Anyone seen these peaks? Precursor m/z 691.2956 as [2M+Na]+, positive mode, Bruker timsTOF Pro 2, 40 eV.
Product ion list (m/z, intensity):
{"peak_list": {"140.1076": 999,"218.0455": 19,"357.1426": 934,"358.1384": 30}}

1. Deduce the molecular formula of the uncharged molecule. C17H22N2O5
2. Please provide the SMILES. c1(C(=O)OCCN2CCCCCC2=O)cccc(NC(=O)OC)c1
